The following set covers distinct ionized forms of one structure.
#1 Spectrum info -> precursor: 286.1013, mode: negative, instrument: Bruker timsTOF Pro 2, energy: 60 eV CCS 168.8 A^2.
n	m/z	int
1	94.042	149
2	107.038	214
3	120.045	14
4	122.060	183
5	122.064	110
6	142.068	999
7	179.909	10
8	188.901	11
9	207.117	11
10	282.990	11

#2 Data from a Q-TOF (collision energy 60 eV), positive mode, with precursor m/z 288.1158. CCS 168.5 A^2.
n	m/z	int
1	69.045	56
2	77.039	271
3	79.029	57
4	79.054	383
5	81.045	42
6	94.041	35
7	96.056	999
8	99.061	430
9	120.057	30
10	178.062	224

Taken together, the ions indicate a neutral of 287.1086 from 286.1013 as [M-H]-; 287.1085 from 288.1158 as [M+H]+.
- Which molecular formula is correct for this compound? C12H15F2N3O3
- What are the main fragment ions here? from the [M-H]- precursor, 142.068 C7H9FNO-, 122.060 C7H8NO-
- Predicted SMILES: O=C(O)Cn1ccc(NC(=O)C2CCC(F)(F)CC2)n1
